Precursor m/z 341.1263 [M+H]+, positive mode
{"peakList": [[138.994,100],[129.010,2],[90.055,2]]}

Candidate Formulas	C16H21ClN2O4 (+0.1 ppm), C15H13FN8O (-1.8 ppm), C14H20N4O4S (-4.4 ppm), C9H18ClFN8O3 (+4.6 ppm); 34 CHNOPSFCl formulas within 5 ppm
Formula	C16H21ClN2O4
Fragments	138.994 C7H4ClO+
Smiles	CC(C)CC(NC(=O)c1ccc(Cl)cc1)C(=O)NCCC(=O)O
Instrument	Orbitrap ID-X
Collision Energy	60% (normalized)
